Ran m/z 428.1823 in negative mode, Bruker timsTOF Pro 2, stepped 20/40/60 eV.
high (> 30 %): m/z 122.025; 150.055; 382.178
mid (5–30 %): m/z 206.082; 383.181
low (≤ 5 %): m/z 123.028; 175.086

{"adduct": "[M+HCOO]-", "formula": "C21H25N3O4", "smiles": "CNC(=O)c1ccc(CN(C)C(C)C(=O)Nc2ccc3c(c2)OCCO3)cc1"}
